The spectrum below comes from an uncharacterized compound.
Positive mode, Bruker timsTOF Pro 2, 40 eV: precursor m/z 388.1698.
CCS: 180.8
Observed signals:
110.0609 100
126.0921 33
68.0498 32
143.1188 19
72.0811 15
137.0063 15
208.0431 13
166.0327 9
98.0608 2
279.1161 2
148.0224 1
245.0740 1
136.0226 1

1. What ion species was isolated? [M+H]+
2. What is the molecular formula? C20H25N3O3S
3. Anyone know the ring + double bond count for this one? 10
4. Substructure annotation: amide, thioether, benzene ring, pyrrolidine
5. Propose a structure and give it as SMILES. o1nc(C)c(CSc2ccccc2C(=O)NCCC(=O)N2CCCC2)c1C
